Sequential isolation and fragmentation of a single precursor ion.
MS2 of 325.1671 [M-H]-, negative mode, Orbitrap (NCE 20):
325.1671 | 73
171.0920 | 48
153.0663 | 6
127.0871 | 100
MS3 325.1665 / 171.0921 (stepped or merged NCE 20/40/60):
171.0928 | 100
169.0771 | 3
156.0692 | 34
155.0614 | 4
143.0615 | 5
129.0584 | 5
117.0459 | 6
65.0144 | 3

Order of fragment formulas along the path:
C18H21N4O2-, minus C7H10N2O2 gives C11H11N2-
Formula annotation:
C18H22N4O2
SMILES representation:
CCc1cc(NC(=O)N2CCCC(C(N)=O)C2)c2ccccc2n1
Name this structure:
N1-(2-ethylquinolin-4-yl)piperidine-1,3-dicarboxamide
